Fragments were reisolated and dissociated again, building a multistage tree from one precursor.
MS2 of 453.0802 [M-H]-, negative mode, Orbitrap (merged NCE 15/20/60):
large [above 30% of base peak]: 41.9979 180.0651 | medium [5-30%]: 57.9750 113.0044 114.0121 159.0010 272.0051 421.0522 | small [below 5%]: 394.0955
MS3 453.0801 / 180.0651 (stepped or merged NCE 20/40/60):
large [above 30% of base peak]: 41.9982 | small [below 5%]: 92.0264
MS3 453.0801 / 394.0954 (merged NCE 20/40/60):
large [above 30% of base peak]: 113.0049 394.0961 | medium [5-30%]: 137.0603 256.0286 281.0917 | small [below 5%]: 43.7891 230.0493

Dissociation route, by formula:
C20H17N6O3S2-, minus CHNS gives C19H16N5O3S-
1. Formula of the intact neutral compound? C20H18N6O3S2
2. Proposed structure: COc1cccc(OC)c1C(=O)NC(=S)Nc1cccc(-c2nn3c(C)nnc3s2)c1
3. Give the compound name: 2,6-dimethoxy-N-{[3-(3-methyl[1,2,4]triazolo[3,4-b][1,3,4]thiadiazol-6-yl)phenyl]carbamothioyl}benzamide
